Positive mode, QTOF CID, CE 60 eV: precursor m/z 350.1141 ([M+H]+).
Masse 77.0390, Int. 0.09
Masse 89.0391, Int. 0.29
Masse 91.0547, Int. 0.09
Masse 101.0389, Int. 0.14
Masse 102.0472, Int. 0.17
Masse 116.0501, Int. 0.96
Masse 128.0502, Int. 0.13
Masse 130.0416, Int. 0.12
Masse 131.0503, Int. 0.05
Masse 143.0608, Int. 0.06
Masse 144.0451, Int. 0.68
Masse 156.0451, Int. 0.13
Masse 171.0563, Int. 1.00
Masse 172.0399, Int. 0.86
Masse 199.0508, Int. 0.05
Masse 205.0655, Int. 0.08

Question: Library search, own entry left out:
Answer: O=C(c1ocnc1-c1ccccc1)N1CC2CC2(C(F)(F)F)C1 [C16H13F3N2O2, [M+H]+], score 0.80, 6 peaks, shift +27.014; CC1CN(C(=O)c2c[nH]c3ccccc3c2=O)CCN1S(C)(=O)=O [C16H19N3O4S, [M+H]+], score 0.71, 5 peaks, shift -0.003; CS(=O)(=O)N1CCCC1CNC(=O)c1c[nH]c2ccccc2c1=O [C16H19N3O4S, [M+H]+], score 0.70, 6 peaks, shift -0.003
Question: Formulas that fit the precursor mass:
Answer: C19H15N3O4 (+1.6 ppm), C11H20Cl2F3N5 (+5.8 ppm), C19H16ClN5 (-7.4 ppm); 87 CHNOPSFCl formulas within 10 ppm
Question: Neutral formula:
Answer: C19H15N3O4
Question: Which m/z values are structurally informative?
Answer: 77.0390 = phenyl
Question: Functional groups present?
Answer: amide, benzene ring, furan
Question: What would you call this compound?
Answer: N-(4-methyl-1,2,5-oxadiazol-3-yl)-3-(phenoxymethyl)-1-benzofuran-2-carboxamide
Question: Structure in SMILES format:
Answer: Cc1nonc1NC(=O)c1oc2ccccc2c1COc1ccccc1
